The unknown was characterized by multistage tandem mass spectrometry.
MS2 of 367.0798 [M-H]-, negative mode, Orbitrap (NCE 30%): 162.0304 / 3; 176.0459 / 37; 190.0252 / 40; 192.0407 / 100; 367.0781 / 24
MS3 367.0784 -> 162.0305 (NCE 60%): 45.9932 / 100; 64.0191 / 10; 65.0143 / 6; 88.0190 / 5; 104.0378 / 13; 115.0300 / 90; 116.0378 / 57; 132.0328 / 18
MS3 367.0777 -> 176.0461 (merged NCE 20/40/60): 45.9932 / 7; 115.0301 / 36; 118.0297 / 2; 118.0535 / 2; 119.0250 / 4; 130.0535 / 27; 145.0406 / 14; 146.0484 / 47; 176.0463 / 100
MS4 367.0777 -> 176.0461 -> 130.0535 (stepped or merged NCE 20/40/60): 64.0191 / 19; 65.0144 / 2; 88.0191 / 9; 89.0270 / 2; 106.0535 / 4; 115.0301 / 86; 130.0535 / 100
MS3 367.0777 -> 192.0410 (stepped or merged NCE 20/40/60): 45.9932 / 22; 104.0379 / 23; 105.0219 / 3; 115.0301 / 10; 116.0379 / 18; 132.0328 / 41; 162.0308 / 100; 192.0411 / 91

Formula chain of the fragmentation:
C16H11N6O5- -(C9H7N3O3)-> C7H4N3O2-
C16H11N6O5- -(C8H5N3O3)-> C8H6N3O2- -(NO2)-> C8H6N2-
C16H11N6O5- -(C8H5N3O2)-> C8H6N3O3-
Formula: C16H12N6O5
Class: Organoheterocyclic compounds > Benzimidazoles
Smiles: O=[N+]([O-])c1ccc2nc(COCc3nc4ccc([N+](=O)[O-])cc4[nH]3)[nH]c2c1
